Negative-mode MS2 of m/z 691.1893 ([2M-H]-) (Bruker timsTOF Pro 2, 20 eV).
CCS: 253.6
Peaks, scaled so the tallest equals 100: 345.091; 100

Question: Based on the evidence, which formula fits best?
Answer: C17H18N2O4S
Question: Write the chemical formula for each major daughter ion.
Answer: 345.091 C17H17N2O4S-
